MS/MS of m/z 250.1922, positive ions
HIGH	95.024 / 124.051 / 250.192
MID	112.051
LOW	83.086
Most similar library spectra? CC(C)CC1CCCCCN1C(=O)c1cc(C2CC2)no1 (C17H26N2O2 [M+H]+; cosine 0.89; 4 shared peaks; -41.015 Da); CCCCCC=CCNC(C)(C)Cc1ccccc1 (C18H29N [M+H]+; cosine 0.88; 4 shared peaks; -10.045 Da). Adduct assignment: [M+H]+. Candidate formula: C14H23N3O. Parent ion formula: C14H24N3O+. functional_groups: amide; pyrazole. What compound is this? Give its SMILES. CC1CCC(C(C)C)N(C(=O)c2cc[nH]n2)CC1. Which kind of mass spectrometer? Bruker timsTOF Pro 2. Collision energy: 20/40/60 eV combined. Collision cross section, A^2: 156.0.
